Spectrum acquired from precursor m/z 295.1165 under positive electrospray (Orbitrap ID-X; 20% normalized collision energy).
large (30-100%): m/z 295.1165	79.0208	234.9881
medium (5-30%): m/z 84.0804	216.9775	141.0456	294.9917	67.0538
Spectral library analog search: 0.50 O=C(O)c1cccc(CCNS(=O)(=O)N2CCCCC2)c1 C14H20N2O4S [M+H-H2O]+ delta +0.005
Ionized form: [M+H-H2O]+
Assigned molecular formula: C14H15F3N4O
What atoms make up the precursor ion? C14H14F3N4+
Annotation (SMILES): NC(CNC(=O)c1cccn2cc(C(F)(F)F)nc12)C1CC1
